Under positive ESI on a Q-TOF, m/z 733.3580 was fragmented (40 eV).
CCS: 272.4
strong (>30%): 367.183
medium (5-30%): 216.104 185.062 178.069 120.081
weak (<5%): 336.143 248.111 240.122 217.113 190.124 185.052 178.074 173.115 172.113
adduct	[2M+H]+
formula	C19H24F2N2O3
rdbe	8
smiles	CN1C(=O)CCC(C(=O)N2CCC(O)(C(F)F)CC2)C1c1ccccc1
name	5-[4-(difluoromethyl)-4-hydroxypiperidine-1-carbonyl]-1-methyl-6-phenylpiperidin-2-one
